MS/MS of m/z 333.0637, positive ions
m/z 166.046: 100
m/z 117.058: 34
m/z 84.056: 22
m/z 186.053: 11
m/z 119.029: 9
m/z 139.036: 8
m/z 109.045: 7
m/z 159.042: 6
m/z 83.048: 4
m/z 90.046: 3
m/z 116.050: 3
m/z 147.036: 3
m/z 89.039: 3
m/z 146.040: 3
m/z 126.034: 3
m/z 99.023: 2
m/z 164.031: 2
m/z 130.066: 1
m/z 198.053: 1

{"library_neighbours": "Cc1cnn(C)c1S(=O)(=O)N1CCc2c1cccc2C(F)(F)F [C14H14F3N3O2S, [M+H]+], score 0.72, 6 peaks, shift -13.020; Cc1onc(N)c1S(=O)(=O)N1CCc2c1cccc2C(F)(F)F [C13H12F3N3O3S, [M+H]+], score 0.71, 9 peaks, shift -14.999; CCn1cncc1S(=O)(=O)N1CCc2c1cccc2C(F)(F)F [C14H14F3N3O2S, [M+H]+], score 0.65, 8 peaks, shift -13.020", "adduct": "[M+H]+", "formula": "C12H11F3N4O2S", "fragments": "186.053 C9H7F3N+, 166.046 C9H6F2N+, 159.042 C8H6F3+, 139.036 C8H5F2+, 119.029 C8H4F+, 116.050 C8H6N+, 84.056 C3H6N3+", "rdbe": "8", "smiles": "Cn1nncc1S(=O)(=O)N1CCc2c1cccc2C(F)(F)F", "instrument": "Bruker timsTOF Pro 2", "collision_energy": "60 eV", "ccs": "167.0"}
